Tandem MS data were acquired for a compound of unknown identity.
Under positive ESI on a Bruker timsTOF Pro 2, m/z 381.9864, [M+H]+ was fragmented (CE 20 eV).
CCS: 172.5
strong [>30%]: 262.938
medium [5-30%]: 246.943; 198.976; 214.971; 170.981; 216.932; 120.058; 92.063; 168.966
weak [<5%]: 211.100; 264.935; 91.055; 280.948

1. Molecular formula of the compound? C14H12BrN3O3S
2. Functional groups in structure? methoxy, benzene ring, aryl bromide
3. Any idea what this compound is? 1-(5-bromo-2-methoxy-4-methylbenzenesulfonyl)-1H-1,2,3-benzotriazole
4. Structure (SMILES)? COc1cc(C)c(Br)cc1S(=O)(=O)n1nnc2ccccc21
